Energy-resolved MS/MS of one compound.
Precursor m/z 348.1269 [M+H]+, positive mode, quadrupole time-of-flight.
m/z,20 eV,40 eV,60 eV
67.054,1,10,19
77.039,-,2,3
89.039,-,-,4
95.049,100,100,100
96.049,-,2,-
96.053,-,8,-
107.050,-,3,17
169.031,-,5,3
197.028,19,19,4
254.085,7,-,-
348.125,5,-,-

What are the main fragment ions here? 197.028 C9H9O3S+; 107.050 C7H7O+; 95.049 C6H7O+; 67.054 C5H7+
Elemental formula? C18H21NO4S
Canonical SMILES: Cc1ccc(S(C)(=O)=O)cc1C(=O)N(C1CC1)C(C)c1ccco1
